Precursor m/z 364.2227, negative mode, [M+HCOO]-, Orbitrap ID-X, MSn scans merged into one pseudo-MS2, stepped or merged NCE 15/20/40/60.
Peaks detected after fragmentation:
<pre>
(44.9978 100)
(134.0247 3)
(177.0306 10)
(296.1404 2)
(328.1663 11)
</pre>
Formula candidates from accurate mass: C11H26FN9O (+0.2 ppm), C14H25N9 (+3.8 ppm), C18H29N3O2 (-4.6 ppm); 5 CHNOPSFCl formulas within 5 ppm
Formula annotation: C18H29N3O2
Ion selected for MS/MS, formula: C19H30N3O4-
Q: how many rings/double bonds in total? 6
Elucidated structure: CC(C)N1CCC(CNC(=O)NCCOc2ccccc2)CC1
